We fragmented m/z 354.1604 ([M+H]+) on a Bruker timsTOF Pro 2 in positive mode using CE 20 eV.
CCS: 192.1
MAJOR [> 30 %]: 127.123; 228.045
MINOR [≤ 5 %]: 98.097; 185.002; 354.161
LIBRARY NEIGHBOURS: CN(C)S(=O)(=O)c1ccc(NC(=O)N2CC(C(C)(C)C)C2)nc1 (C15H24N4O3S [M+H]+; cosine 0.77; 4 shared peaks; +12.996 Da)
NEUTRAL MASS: 353.1522
CANDIDATE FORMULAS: C13H28N3O4PS (-2.0 ppm), C20H20FN3O2 (-2.4 ppm), C15H29ClNO4P (+2.4 ppm), C15H23N5O3S (+2.7 ppm), C17H24ClN3O3 (+7.1 ppm); 52 CHNOPSFCl formulas within 10 ppm
FORMULA: C15H23N5O3S
SMILES: CN(C)S(=O)(=O)c1ccc(NC(=O)N2CCN(C3CC3)CC2)nc1
